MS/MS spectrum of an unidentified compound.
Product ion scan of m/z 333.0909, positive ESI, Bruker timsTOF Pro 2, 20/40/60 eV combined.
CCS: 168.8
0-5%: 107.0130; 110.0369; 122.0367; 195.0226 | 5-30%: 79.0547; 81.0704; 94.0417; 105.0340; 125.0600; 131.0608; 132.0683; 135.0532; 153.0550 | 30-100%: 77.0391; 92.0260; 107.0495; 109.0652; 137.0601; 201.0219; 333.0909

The [M+H]+ assignment implies a neutral mass of 333.0909 - 1.0073 = 332.0836 Da.
Accurate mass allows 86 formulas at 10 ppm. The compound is C16H16N2O4S (+1.6 ppm, 10 rings plus double bonds).
Candidate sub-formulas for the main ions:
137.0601 C8H9O2+, loss of C8H8N2O2S
109.0652 C7H9O+, loss of C9H8N2O3S
107.0495 C7H7O+, loss of C9H10N2O3S
92.0260 C6H4O+, loss of C10H13N2O3S
77.0391 C6H5+, loss of C10H12N2O4S; phenyl
Annotated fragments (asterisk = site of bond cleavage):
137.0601 *c1cc(OC)ccc1OC
The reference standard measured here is 1-(2,5-dimethoxybenzenesulfonyl)-2-methyl-1H-1,3-benzodiazole, C16H16N2O4S, COc1ccc(OC)c(S(=O)(=O)n2c(C)nc3ccccc32)c1.
